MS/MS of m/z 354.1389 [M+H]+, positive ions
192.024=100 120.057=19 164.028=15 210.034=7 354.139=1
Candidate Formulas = C18H19N5OS (+1.7 ppm), C13H19F4N5S (+5.4 ppm), C13H25FN3O3PS (-6.2 ppm); 67 CHNOPSFCl formulas within 10 ppm
Formula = C18H19N5OS
Precursor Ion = C18H20N5OS+
Groups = amide; pyridine; piperidine; pyrazole; thiazole
Smiles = Cn1cc(-c2nc(C(=O)N3CCC(c4ccncc4)CC3)cs2)cn1
Instrument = Bruker timsTOF Pro 2
Collision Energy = 40 eV
Ccs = 186.7
